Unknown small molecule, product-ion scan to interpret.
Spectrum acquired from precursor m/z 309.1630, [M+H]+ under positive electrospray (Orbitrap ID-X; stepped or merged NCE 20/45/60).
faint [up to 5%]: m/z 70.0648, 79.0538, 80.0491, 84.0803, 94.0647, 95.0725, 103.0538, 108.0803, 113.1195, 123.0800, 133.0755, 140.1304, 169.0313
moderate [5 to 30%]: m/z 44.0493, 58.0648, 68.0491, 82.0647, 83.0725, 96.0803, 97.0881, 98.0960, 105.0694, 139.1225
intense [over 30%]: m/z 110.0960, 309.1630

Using [M+H]+, the arithmetic 309.1630 - 1.0073 gives 308.1557 Da for M.
There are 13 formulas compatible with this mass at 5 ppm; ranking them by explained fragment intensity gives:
C16H24N2O2S -0.4 ppm, 100%
C14H18F2N6 -1.2 ppm, 97%
C9H21FN8OS +4.6 ppm, 97%
C11H19F3N6O -4.9 ppm, 97%
C13H22F2N2O4 +3.1 ppm, 90%
Consensus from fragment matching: C16H24N2O2S (-0.4 ppm error, RDBE 6).
Peak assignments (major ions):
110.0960 C7H12N+, loss of C9H13NO2S
105.0694 C8H9+, loss of C8H16N2O2S
98.0960 C6H12N+, loss of C10H13NO2S
97.0881 C6H11N+, loss of C10H14NO2S
96.0803 C6H10N+, loss of C10H15NO2S
Structural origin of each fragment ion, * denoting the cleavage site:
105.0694 *c1ccc(C)cc1C
98.0960 *C1CCN(C)CC1*
97.0881 *C1CCN(C)CC1*
96.0803 *C1CCN(C)CC1*
Our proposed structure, Cc1ccc(S(=O)(=O)N2CC3CCN(C)CC3C2)c(C)c1, matches the formula C16H24N2O2S.
